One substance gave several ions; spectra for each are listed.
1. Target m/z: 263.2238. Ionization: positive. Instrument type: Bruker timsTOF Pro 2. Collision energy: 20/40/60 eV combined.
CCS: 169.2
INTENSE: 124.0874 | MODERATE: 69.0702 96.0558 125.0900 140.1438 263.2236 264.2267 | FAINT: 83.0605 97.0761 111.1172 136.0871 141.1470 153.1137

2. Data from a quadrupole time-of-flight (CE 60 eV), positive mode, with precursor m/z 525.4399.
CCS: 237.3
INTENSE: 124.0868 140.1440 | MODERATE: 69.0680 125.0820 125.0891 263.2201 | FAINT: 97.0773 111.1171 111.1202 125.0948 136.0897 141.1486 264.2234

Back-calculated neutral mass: 262.2165 from 263.2238 as [M+H]+; 262.2163 from 525.4399 as [2M+H]+.
{"formula": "C15H26N4", "fragments": "from the [2M+H]+ precursor, 140.1440 C9H18N+; 125.0820 C5H9N4+; 124.0868 C6H10N3+; 69.0680 C5H9+", "smiles": "CC1CC(C)(C)CC1NCCc1nnc2n1CCC2"}
